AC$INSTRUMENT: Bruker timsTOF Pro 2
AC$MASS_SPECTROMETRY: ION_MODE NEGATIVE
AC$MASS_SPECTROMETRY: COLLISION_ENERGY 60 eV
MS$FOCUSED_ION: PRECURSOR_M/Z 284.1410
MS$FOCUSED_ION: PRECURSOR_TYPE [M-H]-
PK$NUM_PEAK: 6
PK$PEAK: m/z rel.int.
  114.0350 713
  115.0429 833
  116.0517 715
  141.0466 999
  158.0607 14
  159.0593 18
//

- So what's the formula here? C16H19N3O2
- Structure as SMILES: CC(C)C1C(=O)NCCN1C(=O)c1cccc2cc[nH]c12
